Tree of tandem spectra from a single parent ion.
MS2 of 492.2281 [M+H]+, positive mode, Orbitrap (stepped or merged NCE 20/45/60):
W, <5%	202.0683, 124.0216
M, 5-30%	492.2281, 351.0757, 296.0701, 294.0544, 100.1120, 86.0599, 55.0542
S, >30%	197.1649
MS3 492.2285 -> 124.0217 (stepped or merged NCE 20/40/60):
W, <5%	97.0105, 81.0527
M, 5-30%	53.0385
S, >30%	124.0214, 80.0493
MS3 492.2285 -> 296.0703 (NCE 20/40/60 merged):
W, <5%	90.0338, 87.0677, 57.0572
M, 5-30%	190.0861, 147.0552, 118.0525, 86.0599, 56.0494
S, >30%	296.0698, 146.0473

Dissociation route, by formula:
C23H34N5O5S+ -(C17H28N4O5)-> C6H6NS+
Formula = C23H33N5O5S
Class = Benzenesulfonamides
Smiles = CC(CCNC(=O)c1nnc(-c2ccc(S(=O)(=O)N3CCOCC3)cc2)o1)N1CCCCCC1
Name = N-[3-(AZEPAN-1-YL)BUTYL]-5-[4-(MORPHOLINE-4-SULFONYL)PHENYL]-1,3,4-OXADIAZOLE-2-CARBOXAMIDE
